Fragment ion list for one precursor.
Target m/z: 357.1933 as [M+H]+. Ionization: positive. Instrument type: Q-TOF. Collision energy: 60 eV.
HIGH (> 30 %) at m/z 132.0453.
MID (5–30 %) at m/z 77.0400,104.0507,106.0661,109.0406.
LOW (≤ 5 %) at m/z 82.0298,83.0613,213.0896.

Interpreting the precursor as [M+H]+ gives M = 357.1933 - 1.0073, i.e. 356.1860 Da.
formula_candidates=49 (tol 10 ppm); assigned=C19H24N4O3; error=+3.3 ppm; rdbe=10
Subformula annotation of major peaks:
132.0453 C8H6NO+, loss of C11H19N3O2
109.0406 C5H5N2O+, loss of C14H20N2O2
106.0661 C7H8N+, loss of C12H17N3O3
104.0507 C7H6N+, loss of C12H19N3O3
77.0400 C6H5+, loss of C13H20N4O3; phenyl
Which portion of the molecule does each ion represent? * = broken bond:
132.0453 *Cc1cccc(NC(*)=O)c1
109.0406 *C(=O)c1cnn(*)c1C
106.0661 *Cc1cccc(N*)c1
104.0507 *Cc1cccc(N*)c1
The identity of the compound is Cc1c(C(=O)Nc2cccc(CN3CCOC3=O)c2)cnn1C(C)(C)C, formula C19H24N4O3.
